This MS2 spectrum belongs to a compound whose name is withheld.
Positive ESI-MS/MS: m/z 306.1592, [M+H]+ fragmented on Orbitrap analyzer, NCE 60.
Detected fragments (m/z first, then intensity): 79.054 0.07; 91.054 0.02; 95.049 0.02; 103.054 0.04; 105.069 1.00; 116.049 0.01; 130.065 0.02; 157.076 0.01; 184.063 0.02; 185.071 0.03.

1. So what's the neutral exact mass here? 305.1528
2. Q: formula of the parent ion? C19H20N3O+
3. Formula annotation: C19H19N3O
4. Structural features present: secondary amine; benzene ring; pyrimidine
5. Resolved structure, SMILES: Cc1ccc(CNCc2cccc(Oc3ncccn3)c2)cc1
